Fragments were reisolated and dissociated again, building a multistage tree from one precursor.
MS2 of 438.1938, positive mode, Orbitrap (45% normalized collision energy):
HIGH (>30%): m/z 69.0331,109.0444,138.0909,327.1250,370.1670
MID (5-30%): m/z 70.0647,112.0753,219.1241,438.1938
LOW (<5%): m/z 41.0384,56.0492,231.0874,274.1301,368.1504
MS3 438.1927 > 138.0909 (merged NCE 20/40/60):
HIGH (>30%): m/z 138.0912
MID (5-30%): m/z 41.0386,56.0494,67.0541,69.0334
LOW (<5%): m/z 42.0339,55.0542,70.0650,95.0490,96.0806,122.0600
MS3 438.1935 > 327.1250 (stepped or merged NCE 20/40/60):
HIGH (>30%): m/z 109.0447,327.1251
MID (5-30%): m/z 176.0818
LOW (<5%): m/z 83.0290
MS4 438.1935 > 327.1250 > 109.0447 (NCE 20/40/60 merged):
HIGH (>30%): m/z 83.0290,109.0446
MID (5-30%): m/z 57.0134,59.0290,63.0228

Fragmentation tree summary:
C23H25FN5O3+ -(C15H13FN4O2)-> C8H12NO+
C23H25FN5O3+ -(C6H9NO)-> C17H16FN4O2+ -(C10H10N4O2)-> C7H6F+
1. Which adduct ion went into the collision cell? [M+H]+
2. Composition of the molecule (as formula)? C23H24FN5O3
3. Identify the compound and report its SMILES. Cn1c(=O)n(Cc2ccccc2F)c(=O)c2c(N3CCN(C(=O)C4CC4)CC3)ccnc21
